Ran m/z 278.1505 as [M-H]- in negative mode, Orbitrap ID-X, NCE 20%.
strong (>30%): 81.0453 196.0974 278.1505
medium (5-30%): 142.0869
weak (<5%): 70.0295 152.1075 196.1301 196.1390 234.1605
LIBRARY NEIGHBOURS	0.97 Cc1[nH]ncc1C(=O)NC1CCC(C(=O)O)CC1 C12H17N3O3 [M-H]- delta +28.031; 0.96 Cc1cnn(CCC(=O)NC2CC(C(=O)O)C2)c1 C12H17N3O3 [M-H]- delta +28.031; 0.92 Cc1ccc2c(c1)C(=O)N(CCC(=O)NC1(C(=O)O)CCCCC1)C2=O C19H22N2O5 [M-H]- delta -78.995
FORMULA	C14H21N3O3
PRECURSOR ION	C14H20N3O3-
SMILES	Cc1cnn(CCC(=O)N2CCC(CC(=O)O)CC2)c1
